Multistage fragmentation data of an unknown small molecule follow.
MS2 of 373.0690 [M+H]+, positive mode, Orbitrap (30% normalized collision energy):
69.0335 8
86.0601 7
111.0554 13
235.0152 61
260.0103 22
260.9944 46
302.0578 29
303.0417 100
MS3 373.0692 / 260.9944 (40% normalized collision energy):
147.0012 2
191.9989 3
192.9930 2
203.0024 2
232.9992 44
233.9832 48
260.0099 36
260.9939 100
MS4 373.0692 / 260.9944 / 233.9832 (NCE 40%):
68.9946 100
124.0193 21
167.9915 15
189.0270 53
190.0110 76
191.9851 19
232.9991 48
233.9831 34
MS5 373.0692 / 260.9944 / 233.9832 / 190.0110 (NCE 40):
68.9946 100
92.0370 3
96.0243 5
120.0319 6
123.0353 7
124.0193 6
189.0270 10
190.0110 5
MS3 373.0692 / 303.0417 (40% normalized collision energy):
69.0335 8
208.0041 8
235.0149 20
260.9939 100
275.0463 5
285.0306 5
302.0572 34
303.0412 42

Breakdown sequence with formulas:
C13H12F3N6O2S+, minus C4H8N4 gives C9H4F3N2O2S+, minus CHN gives C8H3F3NO2S+, minus CS gives C7H3F3NO2+
C13H12F3N6O2S+, minus CH2N4 gives C12H10F3N2O2S+
Q: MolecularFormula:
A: C13H11F3N6O2S
Q: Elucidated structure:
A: O=C(CCCn1cnnn1)Nc1nc2ccc(OC(F)(F)F)cc2s1
